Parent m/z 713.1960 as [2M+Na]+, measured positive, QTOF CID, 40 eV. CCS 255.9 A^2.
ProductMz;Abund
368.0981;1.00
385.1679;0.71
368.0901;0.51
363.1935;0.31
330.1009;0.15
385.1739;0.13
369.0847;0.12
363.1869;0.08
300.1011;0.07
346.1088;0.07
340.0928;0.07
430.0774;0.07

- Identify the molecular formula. C16H13F2N5O2
- Can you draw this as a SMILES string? COc1ccc(NC(=O)c2ccc(F)cc2F)cc1-n1nnnc1C
